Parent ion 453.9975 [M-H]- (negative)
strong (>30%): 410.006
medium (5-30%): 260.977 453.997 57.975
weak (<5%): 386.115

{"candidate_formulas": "C14H16Cl2N3O8P (-0.9 ppm), C22H14ClNO4S2 (-1.1 ppm), C12H20ClFNO8PS2 (+1.6 ppm), C18H12F2NO7PS (+1.7 ppm); 173 CHNOPSFCl formulas within 5 ppm", "formula": "C22H14ClNO4S2", "fragments": "410.006 C21H13ClNO2S2-, 260.977 C13H6ClO2S-, 57.975 CNS-", "neutral_losses": "CO2 (carbon dioxide) to 410.006", "smiles": "O=C(O)c1cc(-c2ccc(C=C3SC(=S)N(Cc4ccccc4)C3=O)o2)ccc1Cl", "name": "4E2RCat", "instrument": "Orbitrap ID-X", "collision_energy": "NCE 15/20/60 merged"}
